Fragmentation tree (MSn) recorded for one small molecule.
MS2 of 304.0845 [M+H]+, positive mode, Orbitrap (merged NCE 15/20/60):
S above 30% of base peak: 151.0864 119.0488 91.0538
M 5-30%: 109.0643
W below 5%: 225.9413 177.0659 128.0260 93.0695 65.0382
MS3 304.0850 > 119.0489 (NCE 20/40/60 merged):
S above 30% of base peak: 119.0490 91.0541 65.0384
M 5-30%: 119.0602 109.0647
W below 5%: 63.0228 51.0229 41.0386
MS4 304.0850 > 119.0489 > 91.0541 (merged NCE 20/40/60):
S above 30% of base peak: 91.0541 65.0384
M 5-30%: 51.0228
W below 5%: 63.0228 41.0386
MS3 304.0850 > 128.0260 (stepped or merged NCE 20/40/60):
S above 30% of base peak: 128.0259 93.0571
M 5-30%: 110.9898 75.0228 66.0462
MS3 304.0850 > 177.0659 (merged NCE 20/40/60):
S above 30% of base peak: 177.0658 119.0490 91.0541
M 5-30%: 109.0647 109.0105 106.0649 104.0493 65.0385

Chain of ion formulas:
C15H15ClN3O2+ -(C7H8ClN3O)-> C8H7O+ -(CO)-> C7H7+
C15H15ClN3O2+ -(C9H8N2O2)-> C6H7ClN+
C15H15ClN3O2+ -(C6H6ClN)-> C9H9N2O2+
1. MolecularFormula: C15H14ClN3O2
2. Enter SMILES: Cc1ccccc1C(=O)NNC(=O)Nc1ccc(Cl)cc1
